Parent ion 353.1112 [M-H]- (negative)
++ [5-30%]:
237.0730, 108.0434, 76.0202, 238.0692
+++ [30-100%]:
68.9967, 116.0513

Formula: C17H17F3N2O3
Fragments: 68.9967 CF3-
Rdbe: 9
Smiles: COc1ccc(C(=O)NCc2ccc(COCC(F)(F)F)cc2)cn1
Name: 6-methoxy-N-({4-[(2,2,2-trifluoroethoxy)methyl]phenyl}methyl)pyridine-3-carboxamide
Instrument: Bruker timsTOF Pro 2
Collision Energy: 60 eV
Ccs: 190.2
